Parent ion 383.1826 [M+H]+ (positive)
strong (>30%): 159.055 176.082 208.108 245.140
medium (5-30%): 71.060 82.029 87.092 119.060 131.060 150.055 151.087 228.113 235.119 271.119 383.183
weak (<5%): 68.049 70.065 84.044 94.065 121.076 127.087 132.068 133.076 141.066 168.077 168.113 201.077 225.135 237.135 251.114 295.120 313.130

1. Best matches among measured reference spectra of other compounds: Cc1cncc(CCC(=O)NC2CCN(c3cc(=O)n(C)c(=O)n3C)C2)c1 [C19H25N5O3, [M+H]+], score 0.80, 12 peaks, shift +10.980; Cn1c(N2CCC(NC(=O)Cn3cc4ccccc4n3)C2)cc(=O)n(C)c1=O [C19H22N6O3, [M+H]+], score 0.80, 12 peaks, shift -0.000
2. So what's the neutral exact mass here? 382.1753
3. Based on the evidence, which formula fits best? C19H22N6O3
4. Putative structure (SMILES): Cn1c(N2CCC(NC(=O)Cn3cnc4ccccc43)C2)cc(=O)n(C)c1=O
5. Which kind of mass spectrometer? Orbitrap ID-X
6. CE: NCE 45
